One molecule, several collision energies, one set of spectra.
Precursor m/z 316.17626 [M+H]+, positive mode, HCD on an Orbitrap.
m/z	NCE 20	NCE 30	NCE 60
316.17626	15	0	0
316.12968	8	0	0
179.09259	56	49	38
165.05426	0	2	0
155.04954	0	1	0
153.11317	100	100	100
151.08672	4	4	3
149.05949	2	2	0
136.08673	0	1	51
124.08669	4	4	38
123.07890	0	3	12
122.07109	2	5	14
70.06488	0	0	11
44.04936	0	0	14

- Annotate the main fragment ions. 179.09259 C8H11N4O+; 153.11317 C7H13N4+; 136.08673 C7H10N3+; 124.08669 C6H10N3+; 123.07890 C6H9N3+; 122.07109 C6H8N3+; 44.04936 C2H6N+
- Chemical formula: C16H21N5O2
- Top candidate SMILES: COc1ccc(NC(=O)NCc2nccc(N(C)C)n2)c(C)c1
